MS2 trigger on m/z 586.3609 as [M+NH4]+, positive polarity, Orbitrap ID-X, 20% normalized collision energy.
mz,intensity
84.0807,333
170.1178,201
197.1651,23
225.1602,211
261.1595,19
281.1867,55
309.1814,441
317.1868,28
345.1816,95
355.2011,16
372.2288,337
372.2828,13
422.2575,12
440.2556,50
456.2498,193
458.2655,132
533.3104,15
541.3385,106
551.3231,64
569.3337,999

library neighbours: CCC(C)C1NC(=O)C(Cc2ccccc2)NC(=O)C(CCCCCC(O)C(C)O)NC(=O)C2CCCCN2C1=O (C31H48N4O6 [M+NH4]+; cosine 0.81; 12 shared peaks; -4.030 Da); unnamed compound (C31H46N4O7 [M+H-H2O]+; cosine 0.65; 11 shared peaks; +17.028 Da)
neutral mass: 568.3261
formula: C31H44N4O6
fragments: 569.3337 C31H45N4O6+; 456.2498 C25H34N3O5+; 84.0807 C5H10N+
diagnostic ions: 84.0807 = tetrahydropyridinium (piperidine type)
groups: lactam, ketone, benzene ring, piperidine, epoxide
smiles: CC(C)CC1NC(=O)C(Cc2ccccc2)NC(=O)C(CCCCCC(=O)C2CO2)NC(=O)C2CCCCN2C1=O
